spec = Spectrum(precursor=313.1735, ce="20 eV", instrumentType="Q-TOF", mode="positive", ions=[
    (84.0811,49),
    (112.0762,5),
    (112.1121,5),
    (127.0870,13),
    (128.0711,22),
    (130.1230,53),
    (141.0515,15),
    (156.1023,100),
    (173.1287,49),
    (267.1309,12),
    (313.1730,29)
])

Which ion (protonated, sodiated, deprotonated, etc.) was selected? [M+H]+
Formula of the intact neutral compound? C16H22F2N2O2
Write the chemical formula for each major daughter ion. 173.1287 C8H17N2O2+, 156.1023 C8H14NO2+, 130.1230 C7H16NO+, 128.0711 C6H10NO2+, 84.0811 C5H10N+
Unsaturation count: 6
What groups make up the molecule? urea; benzene ring; piperidine; aryl fluoride
Structural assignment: CCOC1CCCN(C(=O)NC(C)c2ccc(F)c(F)c2)C1
Name: N-[1-(3,4-difluorophenyl)ethyl]-3-ethoxypiperidine-1-carboxamide
